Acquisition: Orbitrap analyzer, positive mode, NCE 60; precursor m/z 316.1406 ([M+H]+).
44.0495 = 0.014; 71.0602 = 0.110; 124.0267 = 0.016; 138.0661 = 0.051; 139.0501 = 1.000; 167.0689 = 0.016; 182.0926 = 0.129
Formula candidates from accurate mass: C15H17N5O3 (+0.6 ppm), C13H19F2N5S (+1.3 ppm), C9H23Cl2N7O (-2.5 ppm), C11H21F3N3O2P (+3.1 ppm); 19 CHNOPSFCl formulas within 5 ppm. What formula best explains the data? C15H17N5O3. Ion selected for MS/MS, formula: C15H18N5O3+. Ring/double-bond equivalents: 10. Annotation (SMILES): O(C)c1nn(C)cc1C(=O)NCCn1cc(-c2ccco2)cn1.
